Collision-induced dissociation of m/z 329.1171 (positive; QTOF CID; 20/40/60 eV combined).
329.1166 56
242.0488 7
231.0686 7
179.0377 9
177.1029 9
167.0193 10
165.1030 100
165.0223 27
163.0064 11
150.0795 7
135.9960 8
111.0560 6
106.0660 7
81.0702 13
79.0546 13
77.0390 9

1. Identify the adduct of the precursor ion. [M+H]+
2. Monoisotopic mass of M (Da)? 328.1091
3. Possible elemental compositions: C13H26FO2PS2 (+0.7 ppm), C17H17ClN4O (+2.2 ppm), C10H11F3N10 (-6.7 ppm); 67 CHNOPSFCl formulas within 10 ppm
4. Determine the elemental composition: C17H17ClN4O
5. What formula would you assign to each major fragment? 165.1030 C9H13N2O+; 165.0223 C8H6ClN2+; 163.0064 C8H4ClN2+; 81.0702 C6H9+; 79.0546 C6H7+
6. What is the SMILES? Cc1nnc(C2CC23CCN(c2ccc(C#N)c(Cl)c2)CC3)o1
